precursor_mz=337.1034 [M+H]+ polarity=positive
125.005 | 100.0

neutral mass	336.0966
candidate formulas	C13H24ClF3S2 (+0.4 ppm), C11H21ClN6S2 (+1.1 ppm), C16H20N2O2S2 (-1.5 ppm), C10H17ClF4N4O2 (-4.4 ppm), C10H16F4N2O6 (+5.0 ppm); 47 CHNOPSFCl formulas within 5 ppm
formula	C16H20N2O2S2
fragments	125.005 C6H5OS+
smiles	O=C(NCC(c1ccco1)N1CCSCC1)c1cc(C)cs1
instrument	Orbitrap ID-X
collision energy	NCE 60%
